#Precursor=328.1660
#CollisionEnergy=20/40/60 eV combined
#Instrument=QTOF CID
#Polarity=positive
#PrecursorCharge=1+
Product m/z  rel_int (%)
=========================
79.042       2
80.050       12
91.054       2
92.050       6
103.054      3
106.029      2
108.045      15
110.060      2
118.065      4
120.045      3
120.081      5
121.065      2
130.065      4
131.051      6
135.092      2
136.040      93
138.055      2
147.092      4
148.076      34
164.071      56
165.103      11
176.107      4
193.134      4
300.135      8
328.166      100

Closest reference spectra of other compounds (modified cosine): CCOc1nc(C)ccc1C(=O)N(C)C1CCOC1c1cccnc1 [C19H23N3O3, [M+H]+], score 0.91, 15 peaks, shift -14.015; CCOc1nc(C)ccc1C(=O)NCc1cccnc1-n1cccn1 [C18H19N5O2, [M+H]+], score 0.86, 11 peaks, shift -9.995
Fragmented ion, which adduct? [M+H]+
Formulas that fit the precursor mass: C18H21N3O3 (+1.3 ppm), C16H18FN7 (-6.3 ppm), C11H26FN5OS2 (+7.5 ppm); 36 CHNOPSFCl formulas within 10 ppm
Molecular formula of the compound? C18H21N3O3
Structural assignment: CCOc1nc(C)ccc1C(=O)NC1CCOC1c1cccnc1
